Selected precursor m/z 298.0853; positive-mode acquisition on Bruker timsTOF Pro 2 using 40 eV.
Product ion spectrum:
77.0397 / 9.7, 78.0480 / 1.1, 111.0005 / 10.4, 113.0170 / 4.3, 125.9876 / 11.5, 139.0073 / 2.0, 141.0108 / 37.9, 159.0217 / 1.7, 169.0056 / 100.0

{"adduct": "[M+NH4]+", "neutral_mass": "280.0518", "precursor_ion": "C12H16N3O4S+", "fragments": "169.0056 C6H5N2O2S+, 141.0108 C5H5N2OS+, 111.0005 C4H3N2S+", "formula": "C12H12N2O4S", "rdbe": "8", "groups": "ester, amide, furan, thiazole", "smiles": "CCOC(=O)Cc1csc(NC(=O)c2ccco2)n1"}
